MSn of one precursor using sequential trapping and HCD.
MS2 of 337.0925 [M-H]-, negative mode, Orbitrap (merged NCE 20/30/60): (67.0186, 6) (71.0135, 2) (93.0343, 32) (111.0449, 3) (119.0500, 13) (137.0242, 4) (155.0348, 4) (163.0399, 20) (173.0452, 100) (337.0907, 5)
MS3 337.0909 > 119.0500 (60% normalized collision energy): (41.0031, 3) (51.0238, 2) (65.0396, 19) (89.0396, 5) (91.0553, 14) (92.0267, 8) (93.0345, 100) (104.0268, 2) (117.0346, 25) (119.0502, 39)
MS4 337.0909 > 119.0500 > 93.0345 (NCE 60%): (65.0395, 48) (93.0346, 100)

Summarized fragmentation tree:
C16H17O8- -(C8H10O7)-> C8H7O- -(C2H2)-> C6H5O-
{"formula": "C16H18O8", "class": "Organic oxygen compounds > Organooxygen compounds > Alcohols and polyols", "smiles": "Oc1ccc(C=CC(=O)OC2C(O)CC(O)(C(=O)O)CC2O)cc1", "name": "4-p-Coumaroylquinic acid", "reported_from": "Malus pumila, Malus domestica and 1 more"}
